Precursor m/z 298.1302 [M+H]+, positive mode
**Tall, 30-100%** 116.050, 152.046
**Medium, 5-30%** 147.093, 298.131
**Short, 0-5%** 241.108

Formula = C15H15N5O2
Fragments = 152.046 C6H6N3O2+; 147.093 C9H11N2+; 116.050 C8H6N+
Groups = nitrile; urea; benzene ring
Smiles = Cn1ccnc(NC(=O)N(C)Cc2ccc(C#N)cc2)c1=O
Instrument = Bruker timsTOF Pro 2
Collision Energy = 20 eV
Ccs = 172.1
